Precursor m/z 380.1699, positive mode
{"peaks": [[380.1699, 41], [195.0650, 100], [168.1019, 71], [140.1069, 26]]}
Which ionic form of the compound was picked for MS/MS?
[M+H]+
Neutral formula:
C19H25NO7
Precursor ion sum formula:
C19H26NO7+
Fragment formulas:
195.0650 C10H11O4+; 168.1019 C9H14NO2+; 140.1069 C8H14NO+
Q: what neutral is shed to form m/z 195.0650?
C9H15NO3
Equivalents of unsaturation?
8
Any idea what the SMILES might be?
COc1cc(C(=O)OC2(C(=O)O)CC3CCC(C2)N3C)cc(OC)c1OC
Instrument:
Orbitrap ID-X
Which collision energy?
NCE 20%
